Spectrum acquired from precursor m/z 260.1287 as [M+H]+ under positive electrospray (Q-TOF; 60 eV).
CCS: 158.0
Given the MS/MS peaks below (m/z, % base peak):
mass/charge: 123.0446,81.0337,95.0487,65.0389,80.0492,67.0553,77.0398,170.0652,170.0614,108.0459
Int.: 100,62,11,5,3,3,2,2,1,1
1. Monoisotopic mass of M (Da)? 259.1208
2. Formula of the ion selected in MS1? C15H18NO3+
3. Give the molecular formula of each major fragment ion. 123.0446 C7H7O2+; 95.0487 C6H7O+; 81.0337 C5H5O+
4. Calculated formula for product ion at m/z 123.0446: C7H7O2+
5. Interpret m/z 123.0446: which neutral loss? C8H11NO
6. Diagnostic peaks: 77.0398 = phenyl
7. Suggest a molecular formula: C15H17NO3
8. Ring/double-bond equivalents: 8
9. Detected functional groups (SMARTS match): amide, benzene ring, furan
10. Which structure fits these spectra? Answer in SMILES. CCOc1ccccc1NC(=O)c1cc(C)oc1C
